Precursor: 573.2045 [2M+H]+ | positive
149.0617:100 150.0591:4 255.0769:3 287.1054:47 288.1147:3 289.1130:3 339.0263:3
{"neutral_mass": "286.0987", "formula": "C12H18N2O4S", "fragments": "287.1054 C12H19N2O4S+", "groups": "amide, methoxy, sulfonamide, benzene ring", "smiles": "O=C(NCCNS(C)(=O)=O)c1ccc(COC)cc1", "instrument": "Bruker timsTOF Pro 2", "collision_energy": "40 eV", "ccs": "217.2"}
